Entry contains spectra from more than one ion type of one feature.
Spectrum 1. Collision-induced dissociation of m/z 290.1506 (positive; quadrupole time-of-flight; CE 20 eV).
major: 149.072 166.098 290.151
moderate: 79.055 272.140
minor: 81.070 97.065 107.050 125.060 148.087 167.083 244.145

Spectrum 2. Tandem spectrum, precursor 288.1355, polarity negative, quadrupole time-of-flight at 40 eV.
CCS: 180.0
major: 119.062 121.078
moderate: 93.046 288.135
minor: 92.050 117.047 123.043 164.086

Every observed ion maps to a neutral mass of 289.1433 from 290.1506 as [M+H]+, 289.1428 from 288.1355 as [M-H]-.
formula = C15H19N3O3
fragments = from the [M-H]- precursor, 121.078 C7H9N2-; 119.062 C7H7N2-; 93.046 C5H5N2-
smiles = O=C(NC1CC(C(=O)O)C2CC12)c1cc2n(n1)CCCC2
